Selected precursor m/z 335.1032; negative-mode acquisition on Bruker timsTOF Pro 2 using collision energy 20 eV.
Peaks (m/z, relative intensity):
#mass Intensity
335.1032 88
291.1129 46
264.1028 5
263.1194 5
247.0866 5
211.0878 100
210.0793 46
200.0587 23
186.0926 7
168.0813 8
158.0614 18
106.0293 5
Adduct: [M-H]-
Precursor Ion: C19H15N2O4-
Fragments: 291.1129 C18H15N2O2-; 211.0878 C13H11N2O-; 200.0587 C11H8N2O2-; 186.0926 C12H12NO-; 168.0813 C12H10N-
Neutral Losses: CO2 (carbon dioxide) to 291.1129
Formula: C19H16N2O4
Rdbe: 13
Groups: carboxylic acid, amide, benzene ring, pyridine, furan
Smiles: O=C(O)c1cccc(C(=O)N(Cc2ccccc2)Cc2ccco2)n1
